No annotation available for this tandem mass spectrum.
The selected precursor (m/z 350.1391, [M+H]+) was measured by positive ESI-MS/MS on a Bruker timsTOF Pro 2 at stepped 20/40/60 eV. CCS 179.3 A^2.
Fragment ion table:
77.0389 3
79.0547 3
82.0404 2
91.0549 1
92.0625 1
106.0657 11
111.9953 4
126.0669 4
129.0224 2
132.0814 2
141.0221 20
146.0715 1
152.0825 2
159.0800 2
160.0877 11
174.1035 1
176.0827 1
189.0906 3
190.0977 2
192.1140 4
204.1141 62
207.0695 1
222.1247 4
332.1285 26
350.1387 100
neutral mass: 349.1306
precursor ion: C16H21ClN5O2+
neutral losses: H2O (water) to 332.1285
formula: C16H20ClN5O2
rdbe: 9
smiles: OC1CC(c2nnc3n2CCOC3)CC1CNc1ncccc1Cl
